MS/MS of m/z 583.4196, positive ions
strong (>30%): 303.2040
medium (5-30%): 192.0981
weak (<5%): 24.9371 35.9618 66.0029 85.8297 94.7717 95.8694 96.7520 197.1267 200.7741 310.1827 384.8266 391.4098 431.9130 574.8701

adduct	[2M+Na]+
formula	C16H28N2O2
precursor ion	C32H56N4NaO4+
smiles	O=C(NCC1CCCOC1)C1CN(C2CCCCC2)C1
name	1-cyclohexyl-N-[(oxan-3-yl)methyl]azetidine-3-carboxamide
instrument	Bruker timsTOF Pro 2
collision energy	stepped 20/40/60 eV
ccs	255.4
